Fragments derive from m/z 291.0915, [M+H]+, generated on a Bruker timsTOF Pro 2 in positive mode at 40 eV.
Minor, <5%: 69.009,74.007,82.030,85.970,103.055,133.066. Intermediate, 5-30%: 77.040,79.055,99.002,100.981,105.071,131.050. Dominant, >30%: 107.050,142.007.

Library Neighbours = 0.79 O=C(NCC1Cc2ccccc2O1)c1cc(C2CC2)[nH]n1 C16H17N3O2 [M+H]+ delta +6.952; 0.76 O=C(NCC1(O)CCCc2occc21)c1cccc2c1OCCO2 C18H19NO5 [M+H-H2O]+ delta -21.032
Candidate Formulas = C13H14N4O2S (+1.6 ppm), C10H21ClFO4P (-2.7 ppm), C11H16FN2O4P (+3.6 ppm); 49 CHNOPSFCl formulas within 10 ppm
Formula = C13H14N4O2S
Diagnostic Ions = 77.040 = phenyl
Rdbe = 9
Smiles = Cc1nnc(NC(=O)N2CC(Oc3ccccc3)C2)s1
Name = N-(5-methyl-1,3,4-thiadiazol-2-yl)-3-phenoxyazetidine-1-carboxamide
